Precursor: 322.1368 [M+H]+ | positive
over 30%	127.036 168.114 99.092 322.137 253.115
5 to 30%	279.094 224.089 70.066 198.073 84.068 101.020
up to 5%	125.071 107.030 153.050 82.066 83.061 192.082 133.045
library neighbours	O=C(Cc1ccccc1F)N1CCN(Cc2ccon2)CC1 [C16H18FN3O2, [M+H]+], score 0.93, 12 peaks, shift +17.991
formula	C16H17F2N3O2
fragments	168.114 C8H14N3O+, 127.036 C7H5F2+, 99.092 C5H11N2+
smiles	O=C(Cc1cccc(F)c1F)N1CCN(Cc2ccon2)CC1
instrument	Bruker timsTOF Pro 2
collision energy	stepped 20/40/60 eV
ccs	173.2
